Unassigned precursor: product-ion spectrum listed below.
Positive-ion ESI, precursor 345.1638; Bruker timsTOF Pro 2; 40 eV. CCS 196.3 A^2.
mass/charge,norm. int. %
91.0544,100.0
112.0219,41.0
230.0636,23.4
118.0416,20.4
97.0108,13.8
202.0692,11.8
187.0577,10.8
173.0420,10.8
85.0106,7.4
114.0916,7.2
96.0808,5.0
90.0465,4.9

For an [M+H]+ ion, the uncharged species has mass 345.1638 - 1.0073 = 344.1565 Da.
Mass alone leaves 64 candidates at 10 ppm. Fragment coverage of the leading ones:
C16H25FN2O3S -1.4 ppm, 78%
C19H24N2O2S +2.0 ppm, 100%
C11H20N8O5 +2.5 ppm, 76%
C14H25ClN6S +4.4 ppm, 84%
C16H22F2N2O4 +5.1 ppm, 71%
Going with C19H24N2O2S here - most fragments fit it, +2.0 ppm off, RDBE 9.
My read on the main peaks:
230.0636 C13H12NOS+, loss of C6H13NO
202.0692 C12H12NS+, loss of C7H13NO2
118.0416 C8H6O+, loss of C11H19N2OS
114.0916 C6H12NO+, loss of C13H13NOS
112.0219 C5H6NS+, loss of C14H19NO2
97.0108 C5H5S+, loss of C14H20N2O2
96.0808 C6H10N+, loss of C13H15NO2S
91.0544 C7H7+, loss of C12H18N2O2S; benzyl/tropylium
85.0106 C4H5S+, loss of C15H20N2O2
Substructure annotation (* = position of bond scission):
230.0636 *Cc1ccc(C(=O)NCc2ccsc2)cc1
118.0416 *Cc1ccc(C(*)=O)cc1
114.0916 *N1CCC(CO)CC1
112.0219 *NCc1ccsc1
Record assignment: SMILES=c1cc(CN2CCC(CO)CC2)ccc1C(=O)NCc1ccsc1; formula=C19H24N2O2S
